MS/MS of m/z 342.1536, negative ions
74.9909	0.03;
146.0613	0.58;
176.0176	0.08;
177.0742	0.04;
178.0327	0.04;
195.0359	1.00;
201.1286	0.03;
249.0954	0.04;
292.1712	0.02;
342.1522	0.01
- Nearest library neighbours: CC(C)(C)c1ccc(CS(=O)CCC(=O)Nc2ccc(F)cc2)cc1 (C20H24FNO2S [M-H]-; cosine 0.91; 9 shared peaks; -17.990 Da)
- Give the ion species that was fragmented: [M-H]-
- Formulas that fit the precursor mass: C14H24F3NO5 (+0.6 ppm), C20H25NO2S (+0.8 ppm), C10H23F2N7O2S (+2.0 ppm), C17H27Cl2N3 (+7.8 ppm), C13H26FNO8 (-9.8 ppm); 46 CHNOPSFCl formulas within 10 ppm
- Composition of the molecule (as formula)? C20H25NO2S
- Interpreted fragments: 195.0359 C9H9NO2S-; 176.0176 C9H6NOS-; 146.0613 C9H8NO-
- How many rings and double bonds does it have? 9
- Connectivity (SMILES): c1cc(C(C)(C)C)ccc1CS(=O)CCC(=O)Nc1ccccc1
- Instrument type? Bruker timsTOF Pro 2
- CE: 20 eV
- Collision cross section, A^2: 190.9
